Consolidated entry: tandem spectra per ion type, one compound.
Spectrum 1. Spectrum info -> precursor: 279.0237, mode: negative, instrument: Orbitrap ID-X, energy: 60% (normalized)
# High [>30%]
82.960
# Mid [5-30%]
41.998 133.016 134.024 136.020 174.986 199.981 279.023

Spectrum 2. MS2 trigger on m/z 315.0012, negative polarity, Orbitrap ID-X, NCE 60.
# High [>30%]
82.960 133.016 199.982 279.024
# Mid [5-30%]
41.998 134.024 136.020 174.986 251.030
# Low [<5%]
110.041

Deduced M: 280.0310 from 279.0237 as [M-H]-; 280.0318 from 315.0012 as [M+Cl]-.
formula: C12H9FN2O3S
fragments: from the [M+Cl]- precursor, 279.024 C12H8FN2O3S-; 251.030 C11H8FN2O2S-; 199.982 C7H3FNO3S-; 82.960 FO2S-; 41.998 CNO-
smiles: O=C(Nc1ccc(S(=O)(=O)F)cc1)c1ccncc1
